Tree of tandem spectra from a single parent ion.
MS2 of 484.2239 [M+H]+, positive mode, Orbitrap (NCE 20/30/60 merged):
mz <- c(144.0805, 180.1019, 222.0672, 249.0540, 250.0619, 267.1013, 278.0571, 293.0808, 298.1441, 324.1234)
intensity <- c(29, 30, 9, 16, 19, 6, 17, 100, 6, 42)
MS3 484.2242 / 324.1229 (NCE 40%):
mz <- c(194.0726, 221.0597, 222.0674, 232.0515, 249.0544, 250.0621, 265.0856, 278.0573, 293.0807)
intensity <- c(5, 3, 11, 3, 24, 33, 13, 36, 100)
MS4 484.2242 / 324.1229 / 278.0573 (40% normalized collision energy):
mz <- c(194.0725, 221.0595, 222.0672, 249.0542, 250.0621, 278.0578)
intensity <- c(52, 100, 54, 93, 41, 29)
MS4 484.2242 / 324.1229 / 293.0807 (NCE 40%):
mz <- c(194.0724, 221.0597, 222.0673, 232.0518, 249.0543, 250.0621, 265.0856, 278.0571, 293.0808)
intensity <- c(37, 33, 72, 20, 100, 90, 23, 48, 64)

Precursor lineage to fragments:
C29H30N3O4+, minus C10H12N2 gives C19H18NO4+, minus C2H8N gives C17H10O4+
C29H30N3O4+, minus C10H12N2 gives C19H18NO4+, minus CH5N gives C18H13O4+
formula: C29H29N3O4
class: Isoquinolones and derivatives
smiles: COc1ccc(C2C(C(=O)NCCc3c[nH]c4ccccc34)c3ccccc3C(=O)N2C)cc1OC
